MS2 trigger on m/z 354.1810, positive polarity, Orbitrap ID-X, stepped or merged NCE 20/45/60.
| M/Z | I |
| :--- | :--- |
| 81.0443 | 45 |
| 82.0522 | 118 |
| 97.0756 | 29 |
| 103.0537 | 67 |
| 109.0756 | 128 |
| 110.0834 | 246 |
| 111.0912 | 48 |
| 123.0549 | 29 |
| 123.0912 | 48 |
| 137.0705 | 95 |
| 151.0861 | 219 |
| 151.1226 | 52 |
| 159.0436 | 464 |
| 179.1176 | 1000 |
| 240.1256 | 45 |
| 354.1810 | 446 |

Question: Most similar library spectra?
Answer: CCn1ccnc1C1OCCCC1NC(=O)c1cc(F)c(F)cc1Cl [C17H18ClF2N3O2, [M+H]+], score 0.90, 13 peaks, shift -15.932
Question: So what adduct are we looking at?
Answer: [M+H]+
Question: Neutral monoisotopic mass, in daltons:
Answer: 353.1739
Question: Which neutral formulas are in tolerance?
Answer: C20H23N3O3 (-0.6 ppm), C15H24ClN7O (+1.8 ppm), C14H24N7O2P (+2.3 ppm), C15H26F3N3OS (-3.2 ppm), C14H29Cl2N5O (-3.4 ppm); 21 CHNOPSFCl formulas within 5 ppm
Question: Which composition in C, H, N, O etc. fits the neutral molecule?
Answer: C20H23N3O3
Question: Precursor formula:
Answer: C20H24N3O3+
Question: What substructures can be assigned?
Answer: amide; benzene ring; furan; imidazole
Question: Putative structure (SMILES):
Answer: CCn1ccnc1C1OCCCC1NC(=O)c1oc2ccccc2c1C
